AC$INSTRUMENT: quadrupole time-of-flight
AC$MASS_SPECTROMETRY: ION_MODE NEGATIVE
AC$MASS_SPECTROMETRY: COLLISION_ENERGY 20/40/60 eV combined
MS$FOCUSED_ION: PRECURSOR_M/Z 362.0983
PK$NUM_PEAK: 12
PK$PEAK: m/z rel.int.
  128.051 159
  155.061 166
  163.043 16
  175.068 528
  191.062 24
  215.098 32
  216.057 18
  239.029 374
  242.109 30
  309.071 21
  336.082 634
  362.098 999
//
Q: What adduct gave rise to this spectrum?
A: [M-H]-
Q: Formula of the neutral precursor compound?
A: C17H18FN3O3S
Q: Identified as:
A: 3-fluoro-4-(4-methyl-1H-pyrazol-1-yl)-N-[1-(oxolan-3-yl)prop-2-yn-1-yl]benzene-1-sulfonamide
Q: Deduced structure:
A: C#CC(NS(=O)(=O)c1ccc(-n2cc(C)cn2)c(F)c1)C1CCOC1
